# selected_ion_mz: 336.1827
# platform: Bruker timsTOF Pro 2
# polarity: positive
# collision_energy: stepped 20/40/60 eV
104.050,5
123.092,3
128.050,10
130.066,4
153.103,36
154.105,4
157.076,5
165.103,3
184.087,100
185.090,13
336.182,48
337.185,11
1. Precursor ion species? [M+H]+
2. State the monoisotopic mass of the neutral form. 335.1746
3. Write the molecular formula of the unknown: C19H21N5O
4. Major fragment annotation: 184.087 C11H10N3+; 157.076 C10H9N2+; 153.103 C8H13N2O+
5. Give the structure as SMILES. Cn1nccc1C1OCCC1CNc1cc(-c2ccccc2)ncn1
6. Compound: N-{[(2R,3S)-2-(1-methyl-1H-pyrazol-5-yl)oxolan-3-yl]methyl}-6-phenylpyrimidin-4-amine
